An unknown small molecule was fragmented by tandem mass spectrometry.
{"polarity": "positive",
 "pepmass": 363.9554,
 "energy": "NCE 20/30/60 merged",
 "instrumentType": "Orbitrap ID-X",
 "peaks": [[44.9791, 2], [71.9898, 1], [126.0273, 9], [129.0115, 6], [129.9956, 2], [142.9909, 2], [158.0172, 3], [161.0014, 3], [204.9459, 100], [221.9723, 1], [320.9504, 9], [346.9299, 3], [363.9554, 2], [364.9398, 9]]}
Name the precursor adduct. [M+H]+. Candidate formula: C11H8BrF2N3O2S. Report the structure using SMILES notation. NC(=O)c1c(OCc2c(F)cc(Br)cc2F)nsc1N. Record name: 5-Amino-3-((4-bromo-2,6-difluorobenzyl)oxy)isothiazole-4-carboxamide.
